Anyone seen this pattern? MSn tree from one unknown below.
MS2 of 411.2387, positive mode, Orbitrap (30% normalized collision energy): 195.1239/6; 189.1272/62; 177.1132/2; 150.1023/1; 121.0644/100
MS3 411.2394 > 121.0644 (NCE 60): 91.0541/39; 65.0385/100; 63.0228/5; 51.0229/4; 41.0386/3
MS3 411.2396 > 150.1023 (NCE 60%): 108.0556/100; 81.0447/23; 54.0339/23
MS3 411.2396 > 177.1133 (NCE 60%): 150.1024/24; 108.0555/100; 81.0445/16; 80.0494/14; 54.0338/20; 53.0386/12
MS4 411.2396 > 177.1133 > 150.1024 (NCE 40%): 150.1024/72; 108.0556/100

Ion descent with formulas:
C23H31N4O3+ -(C15H22N4O2)-> C8H9O+
C23H31N4O3+ -(C15H19NO3)-> C8H12N3+
C23H31N4O3+ -(C14H18O3)-> C9H13N4+ -(CHN)-> C8H12N3+
ADDUCT: [M+H]+
FORMULA: C23H30N4O3
SMILES: COc1ccccc1C1(C(=O)NC2CCCN(c3ccn(C)n3)C2=O)CCCCC1
